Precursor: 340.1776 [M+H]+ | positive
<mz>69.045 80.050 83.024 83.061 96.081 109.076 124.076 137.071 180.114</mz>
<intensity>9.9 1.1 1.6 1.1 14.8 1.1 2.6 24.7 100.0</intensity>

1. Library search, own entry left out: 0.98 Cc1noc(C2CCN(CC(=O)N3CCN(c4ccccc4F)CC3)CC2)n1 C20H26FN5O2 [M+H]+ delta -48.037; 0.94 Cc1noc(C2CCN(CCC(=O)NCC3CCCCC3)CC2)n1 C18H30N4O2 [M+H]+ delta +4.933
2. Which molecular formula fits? C18H21N5O2
3. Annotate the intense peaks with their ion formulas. 180.114 C9H14N3O+, 137.071 C7H9N2O+, 96.081 C6H10N+, 69.045 C3H5N2+
4. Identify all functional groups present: amide, tertiary amine, nitrile, benzene ring, piperidine
5. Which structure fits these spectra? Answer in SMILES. Cc1noc(C2CCN(CCC(=O)Nc3ccccc3C#N)CC2)n1
6. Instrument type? Bruker timsTOF Pro 2
7. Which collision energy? 40 eV
8. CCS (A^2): 184.1
